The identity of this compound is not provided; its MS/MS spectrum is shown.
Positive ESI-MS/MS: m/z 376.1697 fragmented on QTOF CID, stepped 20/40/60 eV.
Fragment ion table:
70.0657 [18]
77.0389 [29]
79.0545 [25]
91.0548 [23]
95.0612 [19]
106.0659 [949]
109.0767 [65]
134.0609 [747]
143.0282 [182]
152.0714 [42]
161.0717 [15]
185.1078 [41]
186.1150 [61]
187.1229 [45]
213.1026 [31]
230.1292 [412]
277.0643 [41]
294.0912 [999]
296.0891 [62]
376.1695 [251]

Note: [M+H]+ assumed; M = 376.1697 - 1.0073 = 375.1624 Da.
Elemental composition C19H25N3O3S (+2.0 ppm, RDBE 9), picked from 81 formulas within 10 ppm.
Sub-formulas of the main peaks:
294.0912 C13H16N3O3S+, loss of C6H10
277.0643 C13H13N2O3S+, loss of C6H13N
143.0282 C5H7N2OS+, loss of C14H19NO2
134.0609 C8H8NO+, loss of C11H18N2O2S
109.0767 C6H9N2+, loss of C13H17NO3S
106.0659 C7H8N+, loss of C12H18N2O3S
Explained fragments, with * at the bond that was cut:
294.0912 *n1c(S(=O)(=O)Cc2ccc(C(N)=O)cc2)nc(C)c1C
277.0643 *C(=O)c1ccc(CS(=O)(=O)c2nc(C)c(C)n2*)cc1
134.0609 *Cc1ccc(C(N)=O)cc1
Top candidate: 4-{[(1-cyclohexyl-4,5-dimethyl-1H-imidazol-2-yl)sulfonyl]methyl}benzamide, C19H25N3O3S, SMILES Cc1nc(S(=O)(=O)Cc2ccc(C(N)=O)cc2)n(C2CCCCC2)c1C
